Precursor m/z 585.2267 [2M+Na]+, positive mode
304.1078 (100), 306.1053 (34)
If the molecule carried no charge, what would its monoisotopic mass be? 281.1183. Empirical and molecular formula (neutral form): C15H20ClNO2. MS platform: Bruker timsTOF Pro 2. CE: 20 eV. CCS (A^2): 251.0.
